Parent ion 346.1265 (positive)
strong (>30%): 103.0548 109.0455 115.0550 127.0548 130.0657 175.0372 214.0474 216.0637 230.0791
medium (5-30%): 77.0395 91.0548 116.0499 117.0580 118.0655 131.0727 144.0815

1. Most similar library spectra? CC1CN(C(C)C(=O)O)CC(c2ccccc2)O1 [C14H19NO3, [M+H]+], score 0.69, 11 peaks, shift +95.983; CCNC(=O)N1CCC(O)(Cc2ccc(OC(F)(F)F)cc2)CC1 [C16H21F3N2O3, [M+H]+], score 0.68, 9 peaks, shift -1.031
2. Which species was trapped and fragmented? [M+H]+
3. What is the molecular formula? C16H18F3NO4
4. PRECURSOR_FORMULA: C16H19F3NO4+
5. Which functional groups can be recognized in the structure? carboxylic acid; tertiary amine; benzene ring; morpholine; trifluoromethyl
6. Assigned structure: O=C(O)C1(CN2CCOC(c3cccc(OC(F)(F)F)c3)C2)CC1
7. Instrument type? Bruker timsTOF Pro 2
8. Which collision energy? 60 eV
9. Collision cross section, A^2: 179.2
